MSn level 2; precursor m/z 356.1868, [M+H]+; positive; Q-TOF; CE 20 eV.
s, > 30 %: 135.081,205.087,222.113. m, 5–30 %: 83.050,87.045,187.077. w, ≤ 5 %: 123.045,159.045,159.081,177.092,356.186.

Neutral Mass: 355.1784
Precursor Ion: C21H26NO4+
Fragments: 222.113 C12H16NO3+, 205.087 C12H13O3+, 187.077 C12H11O2+, 135.081 C9H11O+, 83.050 C5H7O+
Formula: C21H25NO4
Rdbe: 10
Groups: amide, phenol, benzene ring
Smiles: Cc1cc(CNC(=O)c2ccccc2OCC2CCCO2)cc(C)c1O
